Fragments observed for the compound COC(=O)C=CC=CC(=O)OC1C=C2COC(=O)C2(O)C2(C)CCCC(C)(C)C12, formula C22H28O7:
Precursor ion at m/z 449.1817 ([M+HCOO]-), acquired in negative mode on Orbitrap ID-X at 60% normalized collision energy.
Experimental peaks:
strong (>30%): 44.9978 [CHO2-]
medium (5-30%): 83.0499 [C5H7O-] 81.0342 [C5H5O-] 111.0449 [C6H7O2-]
weak (<5%): 219.1375 69.0343 [C4H5O-]
